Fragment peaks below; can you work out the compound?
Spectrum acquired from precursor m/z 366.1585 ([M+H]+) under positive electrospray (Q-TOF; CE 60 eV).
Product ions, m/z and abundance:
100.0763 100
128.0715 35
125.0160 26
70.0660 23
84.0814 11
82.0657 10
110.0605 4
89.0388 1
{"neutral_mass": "365.1506", "precursor_ion": "C18H25ClN3O3+", "fragments": "128.0715 C6H10NO2+, 125.0160 C7H6Cl+, 110.0605 C6H8NO+, 100.0763 C5H10NO+, 84.0814 C5H10N+, 82.0657 C5H8N+, 70.0660 C4H8N+", "diagnostic_ions": "125.0160 = chlorobenzyl, 70.0660 = pyrrolinium (proline/pyrrolidine immonium)", "formula": "C18H24ClN3O3", "rdbe": "8", "groups": "carboxylic acid, amide, tertiary amine, benzene ring, piperazine, pyrrolidine, aryl chloride", "smiles": "O=C(O)C1CCCN1CC(=O)N1CCN(Cc2cccc(Cl)c2)CC1"}
